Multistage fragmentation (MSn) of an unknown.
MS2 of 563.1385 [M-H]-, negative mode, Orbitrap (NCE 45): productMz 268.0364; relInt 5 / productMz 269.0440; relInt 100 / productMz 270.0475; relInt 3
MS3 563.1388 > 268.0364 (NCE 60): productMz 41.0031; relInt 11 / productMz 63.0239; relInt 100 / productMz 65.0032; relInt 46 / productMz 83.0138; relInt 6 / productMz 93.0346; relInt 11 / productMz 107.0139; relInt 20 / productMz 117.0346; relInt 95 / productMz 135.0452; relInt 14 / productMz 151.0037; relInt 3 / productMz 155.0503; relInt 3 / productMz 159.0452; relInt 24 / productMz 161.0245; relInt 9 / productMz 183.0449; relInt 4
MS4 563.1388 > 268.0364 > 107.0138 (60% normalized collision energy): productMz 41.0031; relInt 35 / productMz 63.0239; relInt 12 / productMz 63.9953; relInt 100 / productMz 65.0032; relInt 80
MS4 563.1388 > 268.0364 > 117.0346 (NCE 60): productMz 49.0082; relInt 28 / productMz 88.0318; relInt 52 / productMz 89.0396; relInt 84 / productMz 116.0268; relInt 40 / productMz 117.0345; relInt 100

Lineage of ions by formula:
C26H27O14- -(C11H19O9)-> C15H8O5- -(C9H5O3)-> C6H3O2-
C26H27O14- -(C11H19O9)-> C15H8O5- -(C7H3O4)-> C8H5O-
{"formula": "C26H28O14", "np_class": "Shikimates and Phenylpropanoids > Flavonoids > Flavones", "name": "apiin", "smiles": "O=c1cc(-c2ccc(O)cc2)oc2cc(OC3OC(CO)C(O)C(O)C3OC3OCC(O)(CO)C3O)cc(O)c12"}
